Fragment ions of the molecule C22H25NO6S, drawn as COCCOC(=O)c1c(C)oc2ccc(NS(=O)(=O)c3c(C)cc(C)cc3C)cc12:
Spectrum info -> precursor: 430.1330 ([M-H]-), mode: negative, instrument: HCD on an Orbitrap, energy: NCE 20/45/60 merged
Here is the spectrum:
63.962, 93 <O2S-> / 119.086, 71 <C9H11-> / 135.080, 64 / 144.044, 43 <C9H6NO-> / 145.052, 224 / 165.037, 143 <C9H9OS-> / 183.047, 320 <C9H11O2S-> / 189.042, 95
246.075, 169 <C13H12NO4-> / 247.083, 251 <C13H13NO4-> / 263.130, 309 / 430.131, 1000 <C22H24NO6S->
